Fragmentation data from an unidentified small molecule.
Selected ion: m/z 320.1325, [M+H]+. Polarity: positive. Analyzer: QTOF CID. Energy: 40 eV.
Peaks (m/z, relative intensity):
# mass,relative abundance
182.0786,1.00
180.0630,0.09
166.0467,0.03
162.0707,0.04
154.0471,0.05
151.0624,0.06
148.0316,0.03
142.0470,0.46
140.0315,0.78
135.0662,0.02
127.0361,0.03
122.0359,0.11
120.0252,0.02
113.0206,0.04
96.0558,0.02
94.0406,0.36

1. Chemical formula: C15H15F2N5O
2. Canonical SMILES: Nc1nccnc1C(=O)NC1CCN(c2ccc(F)cc2F)C1
3. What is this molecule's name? 3-amino-N-[1-(2,4-difluorophenyl)pyrrolidin-3-yl]pyrazine-2-carboxamide
